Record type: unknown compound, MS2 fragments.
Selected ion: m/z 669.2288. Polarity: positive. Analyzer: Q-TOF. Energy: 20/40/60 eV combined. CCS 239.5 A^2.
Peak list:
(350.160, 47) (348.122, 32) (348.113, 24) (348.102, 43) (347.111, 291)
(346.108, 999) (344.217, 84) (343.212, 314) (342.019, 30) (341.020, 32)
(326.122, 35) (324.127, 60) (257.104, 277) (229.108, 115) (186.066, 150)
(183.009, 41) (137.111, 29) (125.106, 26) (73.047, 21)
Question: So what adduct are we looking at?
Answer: [2M+Na]+
Question: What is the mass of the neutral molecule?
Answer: 323.1191
Question: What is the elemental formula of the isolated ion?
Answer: C32H42N2NaO8S2+
Question: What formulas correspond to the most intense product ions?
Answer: 346.108 C16H21NNaO4S+
Question: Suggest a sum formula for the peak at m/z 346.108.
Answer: C16H21NNaO4S+
Question: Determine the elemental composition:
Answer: C16H21NO4S
Question: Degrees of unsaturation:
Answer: 7
Question: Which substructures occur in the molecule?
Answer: amide; benzene ring; pyrrolidine
Question: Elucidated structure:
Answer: CS(=O)(=O)c1ccccc1C(=O)N1CCC2(CCCOC2)C1
